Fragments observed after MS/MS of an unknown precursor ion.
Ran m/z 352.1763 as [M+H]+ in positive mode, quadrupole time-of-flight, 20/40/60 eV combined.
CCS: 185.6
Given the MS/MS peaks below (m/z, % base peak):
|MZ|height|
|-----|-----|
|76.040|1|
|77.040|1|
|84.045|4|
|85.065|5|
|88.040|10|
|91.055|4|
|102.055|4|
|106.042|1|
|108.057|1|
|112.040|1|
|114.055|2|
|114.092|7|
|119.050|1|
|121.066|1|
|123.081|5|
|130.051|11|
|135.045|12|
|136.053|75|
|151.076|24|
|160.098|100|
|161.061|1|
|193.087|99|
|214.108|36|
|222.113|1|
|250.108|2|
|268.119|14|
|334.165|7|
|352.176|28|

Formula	C18H25NO6
Smiles	C1CC(N(CC(=O)O)C(=O)CCOc2ccc(C)cc2OC)CCO1
Name	2-[3-(2-methoxy-4-methylphenoxy)-N-(oxan-4-yl)propanamido]acetic acid
